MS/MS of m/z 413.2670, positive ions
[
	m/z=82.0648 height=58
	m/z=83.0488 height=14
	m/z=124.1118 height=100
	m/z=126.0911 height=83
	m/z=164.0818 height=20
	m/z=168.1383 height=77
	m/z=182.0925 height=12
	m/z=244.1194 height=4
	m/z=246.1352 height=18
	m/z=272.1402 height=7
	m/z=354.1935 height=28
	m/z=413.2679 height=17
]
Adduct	[M+H]+
Formula	C22H32N6O2
Fragments	354.1935 C19H24N5O2+; 168.1383 C10H18NO+; 126.0911 C7H12NO+; 124.1118 C8H14N+; 82.0648 C5H8N+
Smiles	CC(C)N1CCC(CC(=O)N2CCc3c(c(-c4nc(C5CC5)no4)nn3C)C2)CC1
Instrument	Orbitrap ID-X
Collision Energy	NCE 45%
